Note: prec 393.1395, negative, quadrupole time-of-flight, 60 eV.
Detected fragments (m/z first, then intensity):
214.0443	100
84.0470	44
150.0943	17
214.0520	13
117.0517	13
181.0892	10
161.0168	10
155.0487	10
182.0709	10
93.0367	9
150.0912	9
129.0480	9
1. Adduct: [M-H]-
2. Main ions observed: 214.0443 C11H8N3S-; 155.0487 C11H7O-; 84.0470 C4H6NO-
3. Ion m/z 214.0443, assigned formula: C11H8N3S-
4. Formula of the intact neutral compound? C21H22N4O2S
5. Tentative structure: O=C(Nc1ccc(-c2cn3ccsc3n2)cc1)C1CCN(C(=O)C2CC2)CC1
